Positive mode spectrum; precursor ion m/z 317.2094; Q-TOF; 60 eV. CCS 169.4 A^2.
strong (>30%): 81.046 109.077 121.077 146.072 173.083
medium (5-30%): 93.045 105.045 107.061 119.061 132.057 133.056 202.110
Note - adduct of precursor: [M+H]+
Based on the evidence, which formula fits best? C16H24N6O
Structure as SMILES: CCN(CC)C(=O)CN(C)c1cncc(-n2nc(C)cc2C)n1
Which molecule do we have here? 2-{[6-(3,5-dimethyl-1H-pyrazol-1-yl)pyrazin-2-yl](methyl)amino}-N,N-diethylacetamide
